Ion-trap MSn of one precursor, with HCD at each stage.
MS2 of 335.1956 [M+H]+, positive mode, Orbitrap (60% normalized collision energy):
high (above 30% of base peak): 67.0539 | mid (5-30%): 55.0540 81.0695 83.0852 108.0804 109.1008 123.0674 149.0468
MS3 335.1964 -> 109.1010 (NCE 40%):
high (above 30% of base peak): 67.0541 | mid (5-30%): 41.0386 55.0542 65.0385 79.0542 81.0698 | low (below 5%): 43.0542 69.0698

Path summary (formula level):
C18H27N2O4+ -(C10H14N2O4)-> C8H13+
- what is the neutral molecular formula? C18H26N2O4
- Enter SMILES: COc1ccc(C)cc1NC(=O)C(=O)NCC(O)C1CCCCC1
